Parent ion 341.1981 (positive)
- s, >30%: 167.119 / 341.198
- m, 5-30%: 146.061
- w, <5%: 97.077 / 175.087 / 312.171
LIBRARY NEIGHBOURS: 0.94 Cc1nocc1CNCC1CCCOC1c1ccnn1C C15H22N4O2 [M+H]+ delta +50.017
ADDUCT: [M+H]+
FORMULA: C19H24N4O2
RDBE: 10
GROUPS: methoxy; secondary amine; nitrile; benzene ring; imidazole
SMILES: CCn1ccnc1C1OCCC1CNCc1ccc(OC)c(C#N)c1
NAME: 5-[({[(2R,3S)-2-(1-ethyl-1H-imidazol-2-yl)oxolan-3-yl]methyl}amino)methyl]-2-methoxybenzonitrile
INSTRUMENT: Bruker timsTOF Pro 2
COLLISION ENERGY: 20 eV
CCS: 180.7
